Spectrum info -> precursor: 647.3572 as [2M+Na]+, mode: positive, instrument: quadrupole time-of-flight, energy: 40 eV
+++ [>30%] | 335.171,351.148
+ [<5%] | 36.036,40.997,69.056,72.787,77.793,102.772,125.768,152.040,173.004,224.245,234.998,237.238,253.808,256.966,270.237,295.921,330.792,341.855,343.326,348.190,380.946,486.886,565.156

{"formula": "C19H24N2O2", "precursor_ion": "C38H48N4NaO4+", "rdbe": "9", "smiles": "O=C(NCCc1cccc2ccccc12)NCC1CCCC1O"}
